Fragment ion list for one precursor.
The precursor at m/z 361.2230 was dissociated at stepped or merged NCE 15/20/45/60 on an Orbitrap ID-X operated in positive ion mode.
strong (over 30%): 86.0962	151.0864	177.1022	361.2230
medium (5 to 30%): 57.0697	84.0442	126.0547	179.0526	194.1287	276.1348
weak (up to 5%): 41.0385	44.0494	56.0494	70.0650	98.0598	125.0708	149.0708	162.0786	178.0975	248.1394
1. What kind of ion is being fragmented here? [M+H]+
2. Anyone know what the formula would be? C19H28N4O3
3. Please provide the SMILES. COc1ccnc(N2CCN(C(=O)C3CC(=O)N(CC(C)C)C3)CC2)c1
